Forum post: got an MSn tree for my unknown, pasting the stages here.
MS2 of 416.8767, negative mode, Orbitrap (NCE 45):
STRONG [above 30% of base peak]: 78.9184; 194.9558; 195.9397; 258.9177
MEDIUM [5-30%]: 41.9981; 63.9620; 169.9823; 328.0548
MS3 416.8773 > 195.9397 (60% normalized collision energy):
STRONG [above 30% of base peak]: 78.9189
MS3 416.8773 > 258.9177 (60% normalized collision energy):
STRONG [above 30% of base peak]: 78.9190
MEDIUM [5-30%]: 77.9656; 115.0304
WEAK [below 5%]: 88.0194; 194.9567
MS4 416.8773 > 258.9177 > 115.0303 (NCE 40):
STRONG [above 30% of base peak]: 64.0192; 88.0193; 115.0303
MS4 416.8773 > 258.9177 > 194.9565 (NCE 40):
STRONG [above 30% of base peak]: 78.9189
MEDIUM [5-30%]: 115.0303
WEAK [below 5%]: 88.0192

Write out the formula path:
C13H7BrClN2O3S2- -(C6H3ClOS)-> C7H4BrN2O2S-
Which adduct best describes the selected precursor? [M-H]-. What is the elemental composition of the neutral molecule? C13H8BrClN2O3S2. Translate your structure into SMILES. c1(C#N)cc(Br)cc(S(=O)(=O)NC(=O)Cc2ccc(Cl)s2)c1.
